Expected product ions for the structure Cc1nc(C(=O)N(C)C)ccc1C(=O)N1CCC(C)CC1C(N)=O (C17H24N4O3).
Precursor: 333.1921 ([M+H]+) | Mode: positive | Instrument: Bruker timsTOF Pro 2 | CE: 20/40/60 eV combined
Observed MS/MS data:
above 30% of base peak	98.0968, 191.0820, 288.1712, 333.1928
5-30%	92.0497, 94.0656, 120.0447, 122.0605, 141.1026, 148.0397, 163.0871, 169.0977, 316.1660
below 5%	72.0445, 118.0292, 125.1076, 148.0636
CCS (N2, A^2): 183.7
